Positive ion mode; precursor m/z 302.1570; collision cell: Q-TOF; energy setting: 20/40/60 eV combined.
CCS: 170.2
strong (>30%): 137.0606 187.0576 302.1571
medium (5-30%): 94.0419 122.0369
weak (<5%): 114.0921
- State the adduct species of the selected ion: [M+H]+
- Predicted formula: C15H21F2NO3
- Compute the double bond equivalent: 5
- Proposed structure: COc1cc(CN2CCC(CO)CC2)ccc1OC(F)F
- Putative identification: (1-{[4-(difluoromethoxy)-3-methoxyphenyl]methyl}piperidin-4-yl)methanol
